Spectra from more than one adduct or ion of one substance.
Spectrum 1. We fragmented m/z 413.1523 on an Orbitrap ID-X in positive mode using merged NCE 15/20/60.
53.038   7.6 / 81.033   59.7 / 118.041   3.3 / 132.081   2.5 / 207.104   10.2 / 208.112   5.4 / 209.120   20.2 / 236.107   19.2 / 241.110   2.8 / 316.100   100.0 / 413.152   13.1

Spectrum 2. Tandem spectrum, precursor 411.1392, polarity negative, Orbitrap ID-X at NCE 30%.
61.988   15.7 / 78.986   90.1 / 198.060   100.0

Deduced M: 412.1450 from 413.1523 as [M+H]+, 412.1465 from 411.1392 as [M-H]-.
FORMULA	C22H24N2O4S
FRAGMENTS	from the [M+H]+ precursor, 316.100 C17H18NO3S+, 236.107 C16H14NO+, 208.112 C15H14N+, 81.033 C5H5O+, 53.038 C4H5+
SMILES	N(Cc1ccco1)C(=O)c1ccc(CN(c2ccc(C)c(C)c2)S(C)(=O)=O)cc1
